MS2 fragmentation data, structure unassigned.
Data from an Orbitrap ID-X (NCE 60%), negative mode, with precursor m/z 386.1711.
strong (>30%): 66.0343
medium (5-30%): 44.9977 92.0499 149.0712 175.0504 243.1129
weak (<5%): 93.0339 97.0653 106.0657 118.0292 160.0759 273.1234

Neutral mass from [M+HCOO]-: 386.1711 - 44.9982 = 341.1729 Da.
Elemental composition C19H23N3O3 (-3.1 ppm, RDBE 10), picked from 19 formulas within 5 ppm.
Interpretation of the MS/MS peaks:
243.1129 C14H15N2O2-, loss of C6H9NO3
175.0504 C9H7N2O2-, loss of C11H17NO3
149.0712 C8H9N2O-, loss of C12H15NO4
92.0499 C6H6N-, loss of C14H18N2O5
66.0343 C4H4N-, loss of C16H20N2O5
Putative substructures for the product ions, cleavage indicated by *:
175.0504 *C(=O)Nc1cccc(C(=O)NC)c1
149.0712 *Nc1cccc(C(=O)NC)c1
92.0499 *Nc1cccc(*)c1
66.0343 *n1cccc1
Compound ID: N-methyl-3-({[4-(1H-pyrrol-1-yl)tetrahydro-2H-pyran-4-yl]acetyl}amino)benzamide; molecular formula C19H23N3O3; SMILES CNC(=O)c1cccc(NC(=O)CC2(n3cccc3)CCOCC2)c1
